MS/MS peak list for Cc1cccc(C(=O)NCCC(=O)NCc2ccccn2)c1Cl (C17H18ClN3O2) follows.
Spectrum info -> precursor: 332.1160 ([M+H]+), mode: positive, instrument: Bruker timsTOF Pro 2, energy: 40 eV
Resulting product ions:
mz	Rel. Int.	Annotation
92.0498	228	C6H6N+
109.0765	218	C6H9N2+
125.0157	86	C7H6Cl+
145.0766	67	C9H9N2+
153.0108	999	C8H6ClO+
163.0869	35	C9H11N2O+
CCS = 173.5
